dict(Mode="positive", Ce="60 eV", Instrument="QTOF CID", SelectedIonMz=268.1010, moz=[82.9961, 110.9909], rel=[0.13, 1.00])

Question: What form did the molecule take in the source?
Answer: [M+H]+
Question: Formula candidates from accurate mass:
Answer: C8H12F3N5O2 (-2.2 ppm), C13H17NO3S (+3.0 ppm), C10H16ClF2N3O (-4.8 ppm), C12H20Cl2FN (-7.3 ppm); 17 CHNOPSFCl formulas within 10 ppm
Question: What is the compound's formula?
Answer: C13H17NO3S
Question: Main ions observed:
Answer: 110.9909 C5H3OS+; 82.9961 C4H3S+
Question: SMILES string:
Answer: O=C(O)CCC1CCCCN1C(=O)c1cccs1
